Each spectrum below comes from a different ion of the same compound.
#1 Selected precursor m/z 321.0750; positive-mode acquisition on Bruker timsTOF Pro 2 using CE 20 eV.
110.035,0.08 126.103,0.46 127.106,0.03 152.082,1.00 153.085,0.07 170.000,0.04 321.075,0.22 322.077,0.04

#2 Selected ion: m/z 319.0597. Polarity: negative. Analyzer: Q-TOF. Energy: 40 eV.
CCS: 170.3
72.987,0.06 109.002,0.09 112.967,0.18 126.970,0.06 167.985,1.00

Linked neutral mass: 320.0677 from 321.0750 as [M+H]+, 320.0670 from 319.0597 as [M-H]-
formula: C10H11F3N6OS
fragments: from the [M-H]- precursor, 167.985 C3HF3N3S-
smiles: CCCn1cc(NC(=O)Nc2nnc(C(F)(F)F)s2)cn1
